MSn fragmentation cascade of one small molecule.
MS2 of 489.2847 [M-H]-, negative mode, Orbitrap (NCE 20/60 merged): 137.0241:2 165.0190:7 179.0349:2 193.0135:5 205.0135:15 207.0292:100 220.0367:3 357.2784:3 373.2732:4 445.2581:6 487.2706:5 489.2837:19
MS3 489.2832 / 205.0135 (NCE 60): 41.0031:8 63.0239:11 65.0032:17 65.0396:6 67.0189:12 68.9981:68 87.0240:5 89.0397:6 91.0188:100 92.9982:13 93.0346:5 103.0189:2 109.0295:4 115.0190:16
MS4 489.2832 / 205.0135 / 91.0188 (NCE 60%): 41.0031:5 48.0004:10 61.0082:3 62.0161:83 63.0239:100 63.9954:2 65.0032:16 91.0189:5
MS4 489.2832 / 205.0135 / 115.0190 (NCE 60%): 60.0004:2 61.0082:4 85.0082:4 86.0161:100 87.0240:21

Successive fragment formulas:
C28H41O7-, minus C18H36O2 gives C10H5O5-
Formula: C28H42O7
Class: Sesquiterpenoids
Name: Macrocarpal J
Smiles: CC(C)CC(c1c(O)c(C=O)c(O)c(C=O)c1O)C1CCC(C)(O)C2CC(C(C)(C)O)CCC12C
Reported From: Eucalyptus globulus
